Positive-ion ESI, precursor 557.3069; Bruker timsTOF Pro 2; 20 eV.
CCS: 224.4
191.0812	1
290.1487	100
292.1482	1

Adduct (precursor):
[2M+Na]+
Which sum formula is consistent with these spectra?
C13H21N3O3
Precursor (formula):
C26H42N6NaO6+
Top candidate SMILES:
CCCN(CC(=O)O)C(=O)C(C)n1nc(C)cc1C
